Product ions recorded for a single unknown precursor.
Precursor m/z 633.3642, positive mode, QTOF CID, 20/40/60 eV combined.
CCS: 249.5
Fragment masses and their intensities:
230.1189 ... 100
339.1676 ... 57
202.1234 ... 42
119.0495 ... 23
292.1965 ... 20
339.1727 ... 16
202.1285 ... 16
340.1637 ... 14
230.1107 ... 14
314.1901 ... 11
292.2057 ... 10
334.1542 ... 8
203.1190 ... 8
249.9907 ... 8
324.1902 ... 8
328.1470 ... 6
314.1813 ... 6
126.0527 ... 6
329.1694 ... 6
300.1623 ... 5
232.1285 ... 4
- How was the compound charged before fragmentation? [2M+H]+
- Exact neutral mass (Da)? 316.1787
- The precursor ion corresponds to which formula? C36H49N4O6+
- Propose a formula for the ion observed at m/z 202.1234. C13H16NO+
- What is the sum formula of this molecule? C18H24N2O3
- Structural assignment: c1ccc(C)cc1C(=O)N1CCCCC1C(=O)N1CCOCC1
